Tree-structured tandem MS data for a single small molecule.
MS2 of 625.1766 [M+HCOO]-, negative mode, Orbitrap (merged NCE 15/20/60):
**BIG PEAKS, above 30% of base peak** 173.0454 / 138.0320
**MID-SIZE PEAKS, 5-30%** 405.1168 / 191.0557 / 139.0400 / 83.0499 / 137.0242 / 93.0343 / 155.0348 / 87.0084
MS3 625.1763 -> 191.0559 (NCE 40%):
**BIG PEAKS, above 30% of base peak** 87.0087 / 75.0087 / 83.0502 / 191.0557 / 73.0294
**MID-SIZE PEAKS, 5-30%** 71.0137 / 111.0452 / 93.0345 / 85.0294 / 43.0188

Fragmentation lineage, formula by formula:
C28H33O16- -(C21H22O10)-> C7H11O6-
Candidate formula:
C27H32O14
Classification:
Carbohydrates and carbohydrate conjugates
SMILES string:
c1ccccc1C(=O)OCC1OC(Oc2ccc(O)cc2COC(=O)C2(O)C(O)CCC(O)C2O)C(O)C(O)C1O
